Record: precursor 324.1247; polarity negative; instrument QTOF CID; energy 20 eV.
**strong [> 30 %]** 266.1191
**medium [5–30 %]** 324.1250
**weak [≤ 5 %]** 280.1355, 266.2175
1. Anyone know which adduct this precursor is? [M-H]-
2. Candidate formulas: C10H21FN5O4P (+1.4 ppm), C19H19NO4 (+1.7 ppm), C9H18ClF2N9 (-6.8 ppm), C9H21Cl2N9 (+7.0 ppm); 44 CHNOPSFCl formulas within 10 ppm
3. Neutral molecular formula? C19H19NO4
4. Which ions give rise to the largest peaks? 280.1355 C18H18NO2-; 266.1191 C17H16NO2-
5. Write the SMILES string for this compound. CC1Cc2ccccc2CN1C(=O)c1cccc(OCC(=O)O)c1
